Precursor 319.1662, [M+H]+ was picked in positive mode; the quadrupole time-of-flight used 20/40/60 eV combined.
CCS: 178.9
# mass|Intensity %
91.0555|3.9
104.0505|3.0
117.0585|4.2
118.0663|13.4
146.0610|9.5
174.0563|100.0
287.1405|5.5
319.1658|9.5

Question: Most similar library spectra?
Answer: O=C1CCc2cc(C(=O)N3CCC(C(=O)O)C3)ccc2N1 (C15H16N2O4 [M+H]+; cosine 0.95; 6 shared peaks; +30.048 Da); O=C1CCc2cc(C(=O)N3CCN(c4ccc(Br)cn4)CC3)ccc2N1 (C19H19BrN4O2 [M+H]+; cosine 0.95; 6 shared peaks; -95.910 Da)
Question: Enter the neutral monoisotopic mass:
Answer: 318.1580
Question: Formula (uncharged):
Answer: C17H22N2O4
Question: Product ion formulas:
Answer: 287.1405 C16H19N2O3+, 174.0563 C10H8NO2+, 146.0610 C9H8NO+, 118.0663 C8H8N+, 117.0585 C8H7N+
Question: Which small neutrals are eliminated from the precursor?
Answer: CH4O (methanol) to 287.1405
Question: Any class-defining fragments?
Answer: 91.0555 = benzyl/tropylium
Question: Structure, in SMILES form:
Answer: COCC1CC(OC)CN1C(=O)c1ccc2c(c1)CCC(=O)N2
